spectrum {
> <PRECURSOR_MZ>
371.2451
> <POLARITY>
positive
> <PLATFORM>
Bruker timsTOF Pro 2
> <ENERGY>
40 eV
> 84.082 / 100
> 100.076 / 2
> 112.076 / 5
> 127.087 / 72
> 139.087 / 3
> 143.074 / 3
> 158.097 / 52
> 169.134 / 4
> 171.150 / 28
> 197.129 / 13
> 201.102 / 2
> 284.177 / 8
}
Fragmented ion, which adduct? [M+H]+. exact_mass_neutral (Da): 370.2369. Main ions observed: 158.097 C11H12N+; 127.087 C6H11N2O+; 84.082 C5H10N+. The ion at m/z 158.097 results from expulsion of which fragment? C10H19N3O2. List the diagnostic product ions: 100.076 = methylene-morpholinium. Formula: C21H30N4O2. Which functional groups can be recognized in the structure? tertiary amine; urea; benzene ring; indole; morpholine; pyrrolidine. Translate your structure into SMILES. c1[nH]c2cccc(C)c2c1CCNC(=O)N1CCCC1CN1CCOCC1. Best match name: (2S)-N-[2-(4-methyl-1H-indol-3-yl)ethyl]-2-[(morpholin-4-yl)methyl]pyrrolidine-1-carboxamide.
